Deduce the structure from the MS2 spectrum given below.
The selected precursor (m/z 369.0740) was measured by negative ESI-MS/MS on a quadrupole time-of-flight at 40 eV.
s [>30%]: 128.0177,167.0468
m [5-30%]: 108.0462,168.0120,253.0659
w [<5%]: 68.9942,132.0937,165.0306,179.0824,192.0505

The [M+HCOO]- assignment implies a neutral mass of 369.0740 - 44.9982 = 324.0758 Da.
86 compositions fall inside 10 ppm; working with C12H15F3N2O3S (+0.8 ppm; RDBE 5).
Can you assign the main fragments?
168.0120 C7H6NO2S-, loss of C6H10F3NO3
128.0177 C5H6NOS-, loss of C8H10F3NO4
Fragment-to-structure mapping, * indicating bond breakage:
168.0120 *C(=O)Cn1c(C)c(C)sc1=O
128.0177 *n1c(C)c(C)sc1=O
So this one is 3-{2-[3-hydroxy-3-(trifluoromethyl)pyrrolidin-1-yl]-2-oxoethyl}-4,5-dimethyl-2,3-dihydro-1,3-thiazol-2-one, C12H15F3N2O3S, with SMILES Cc1sc(=O)n(CC(=O)N2CCC(O)(C(F)(F)F)C2)c1C.
Isomers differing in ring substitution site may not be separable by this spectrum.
